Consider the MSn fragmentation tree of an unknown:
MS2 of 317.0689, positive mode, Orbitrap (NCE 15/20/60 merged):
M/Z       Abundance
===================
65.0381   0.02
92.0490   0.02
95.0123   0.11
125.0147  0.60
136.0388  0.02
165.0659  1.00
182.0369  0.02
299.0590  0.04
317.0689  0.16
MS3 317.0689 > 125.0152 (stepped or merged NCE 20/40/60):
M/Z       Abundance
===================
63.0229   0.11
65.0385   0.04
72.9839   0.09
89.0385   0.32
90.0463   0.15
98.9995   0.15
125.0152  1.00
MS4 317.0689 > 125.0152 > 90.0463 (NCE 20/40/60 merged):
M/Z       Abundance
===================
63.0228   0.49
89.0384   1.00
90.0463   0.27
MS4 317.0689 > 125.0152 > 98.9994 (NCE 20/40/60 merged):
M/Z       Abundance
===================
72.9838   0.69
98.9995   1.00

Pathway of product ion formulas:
C16H14ClN2O3+ -(C9H8N2O3)-> C7H6Cl+ -(Cl)-> C7H6+
C16H14ClN2O3+ -(C9H8N2O3)-> C7H6Cl+ -(C2H2)-> C5H4Cl+
Question: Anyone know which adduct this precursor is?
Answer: [M+H]+
Question: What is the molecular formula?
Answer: C16H13ClN2O3
Question: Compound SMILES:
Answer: O=C(Cc1ccccc1Cl)NCc1cc(-c2ccco2)on1
